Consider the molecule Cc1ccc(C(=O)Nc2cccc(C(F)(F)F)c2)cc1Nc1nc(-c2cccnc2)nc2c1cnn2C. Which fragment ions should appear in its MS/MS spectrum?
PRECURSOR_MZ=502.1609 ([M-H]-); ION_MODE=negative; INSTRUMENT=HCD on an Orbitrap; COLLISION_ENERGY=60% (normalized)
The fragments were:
{"peakList": [[155.0614, 0.13], [160.0379, 1.00, "C7H5F3N-"], [225.0894, 0.32, "C11H9N6-"], [274.1098, 0.08], [298.0862, 0.07], [314.1049, 0.08, "C18H12N5O-"], [315.1366, 0.08], [341.1158, 0.18]]}
